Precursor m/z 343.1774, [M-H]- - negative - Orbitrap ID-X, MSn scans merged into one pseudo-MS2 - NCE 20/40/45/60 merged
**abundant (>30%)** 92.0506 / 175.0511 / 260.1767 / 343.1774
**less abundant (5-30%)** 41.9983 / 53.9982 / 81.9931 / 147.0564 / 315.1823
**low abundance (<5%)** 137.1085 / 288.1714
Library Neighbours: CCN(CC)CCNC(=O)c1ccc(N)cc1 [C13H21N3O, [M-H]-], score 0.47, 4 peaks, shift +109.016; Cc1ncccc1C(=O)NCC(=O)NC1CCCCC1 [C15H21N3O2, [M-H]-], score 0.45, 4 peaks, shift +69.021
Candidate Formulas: C18H24N4O3 (-0.5 ppm), C17H32Cl2F2 (-0.7 ppm), C17H28O7 (+3.4 ppm); 22 CHNOPSFCl formulas within 5 ppm
Formula: C18H24N4O3
Smiles: c1cc(C(=O)NCCC2CCN(C)CC2)cc2c1C(=O)NCC(=O)N2
